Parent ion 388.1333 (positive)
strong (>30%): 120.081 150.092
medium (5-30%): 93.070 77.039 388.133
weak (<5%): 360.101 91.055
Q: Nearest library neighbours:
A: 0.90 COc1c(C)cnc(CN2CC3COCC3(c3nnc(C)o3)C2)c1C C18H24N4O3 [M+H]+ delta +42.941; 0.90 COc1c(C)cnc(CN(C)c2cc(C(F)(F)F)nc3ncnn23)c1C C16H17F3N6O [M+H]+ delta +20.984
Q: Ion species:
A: [M+H]+
Q: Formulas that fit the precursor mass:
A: C19H21N3O4S (+1.9 ppm), C20H22FN3S2 (+5.4 ppm), C12H23F6N3S2 (+5.8 ppm); 125 CHNOPSFCl formulas within 10 ppm
Q: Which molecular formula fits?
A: C19H21N3O4S
Q: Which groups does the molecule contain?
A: ester; methoxy; pyridine; thiophene; pyrimidine
Q: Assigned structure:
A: CCOC(=O)c1sc2ncn(Cc3ncc(C)c(OC)c3C)c(=O)c2c1C
Q: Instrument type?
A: Bruker timsTOF Pro 2
Q: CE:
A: 40 eV
Q: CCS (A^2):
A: 196.5
